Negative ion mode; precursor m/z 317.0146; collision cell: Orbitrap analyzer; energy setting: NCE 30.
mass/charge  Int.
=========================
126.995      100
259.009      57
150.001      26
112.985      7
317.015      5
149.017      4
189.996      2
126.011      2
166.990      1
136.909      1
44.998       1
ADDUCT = [M-H]-
NEUTRAL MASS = 318.0230
PRECURSOR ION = C15H10ClN2O2S-
FORMULA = C15H11ClN2O2S
GROUPS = amide; benzene ring; thiazole; aryl chloride
SMILES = n1csc2cc(NC(=O)COc3ccc(Cl)cc3)ccc12
